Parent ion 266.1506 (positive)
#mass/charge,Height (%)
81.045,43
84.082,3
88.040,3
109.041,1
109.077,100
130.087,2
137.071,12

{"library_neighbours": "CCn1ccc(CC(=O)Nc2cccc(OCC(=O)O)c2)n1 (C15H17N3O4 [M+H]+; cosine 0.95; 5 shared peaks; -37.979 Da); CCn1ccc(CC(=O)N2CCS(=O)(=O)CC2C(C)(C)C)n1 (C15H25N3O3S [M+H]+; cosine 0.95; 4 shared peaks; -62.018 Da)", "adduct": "[M+H]+", "formula": "C13H19N3O3", "fragments": "137.071 C7H9N2O+; 109.077 C6H9N2+; 81.045 C4H5N2+", "smiles": "CCn1ccc(CC(=O)N(CC(=O)O)C2CCC2)n1", "name": "2-[N-cyclobutyl-2-(1-ethyl-1H-pyrazol-3-yl)acetamido]acetic acid", "instrument": "Bruker timsTOF Pro 2", "collision_energy": "40 eV", "ccs": "162.0"}
